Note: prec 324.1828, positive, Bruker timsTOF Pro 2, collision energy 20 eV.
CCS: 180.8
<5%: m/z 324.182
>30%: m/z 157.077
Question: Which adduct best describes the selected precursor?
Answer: [M+H]+
Question: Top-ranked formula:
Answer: C18H21N5O
Question: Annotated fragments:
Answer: 157.077 C10H9N2+
Question: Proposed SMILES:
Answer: c1ccccc1-n1cc(Cn2nccc2NC2CCCOC2)cn1
